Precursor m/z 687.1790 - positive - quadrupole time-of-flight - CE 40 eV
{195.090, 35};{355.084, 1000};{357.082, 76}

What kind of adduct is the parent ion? [2M+Na]+
If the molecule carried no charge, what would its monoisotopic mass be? 332.0943
Composition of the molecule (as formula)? C15H16N4O3S
Composition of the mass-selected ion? C30H32N8NaO6S2+
Notes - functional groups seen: sulfone; benzene ring; imidazole
Translate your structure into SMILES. Cc1nc(CS(=O)(=O)c2nccn2-c2cccc(C)c2C)no1
Known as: 3-({[1-(2,3-dimethylphenyl)-1H-imidazol-2-yl]sulfonyl}methyl)-5-methyl-1,2,4-oxadiazole
